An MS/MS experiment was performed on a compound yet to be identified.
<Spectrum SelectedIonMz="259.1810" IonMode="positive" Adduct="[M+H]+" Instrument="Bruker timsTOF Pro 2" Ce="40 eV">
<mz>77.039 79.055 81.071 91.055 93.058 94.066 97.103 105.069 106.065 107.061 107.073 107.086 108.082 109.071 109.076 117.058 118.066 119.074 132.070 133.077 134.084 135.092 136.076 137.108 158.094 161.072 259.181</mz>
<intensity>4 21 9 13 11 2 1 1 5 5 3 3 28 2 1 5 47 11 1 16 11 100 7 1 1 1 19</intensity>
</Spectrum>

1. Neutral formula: C16H22N2O
2. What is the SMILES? O=C(CCC1CCCC1)Nc1ccc2c(c1)CCN2
3. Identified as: 3-cyclopentyl-N-(2,3-dihydro-1H-indol-5-yl)propanamide
